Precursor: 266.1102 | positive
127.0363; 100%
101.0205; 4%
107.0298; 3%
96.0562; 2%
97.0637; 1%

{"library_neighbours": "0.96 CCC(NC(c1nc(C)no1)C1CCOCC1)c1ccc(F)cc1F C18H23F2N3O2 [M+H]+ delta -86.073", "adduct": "[M+H]+", "formula": "C13H13F2N3O", "precursor_ion": "C13H14F2N3O+", "fragments": "127.0363 C7H5F2+", "smiles": "c1(C)cnn(Cc2cc(F)ccc2F)c1NC(C)=O", "instrument": "Bruker timsTOF Pro 2", "collision_energy": "40 eV", "ccs": "156.0"}
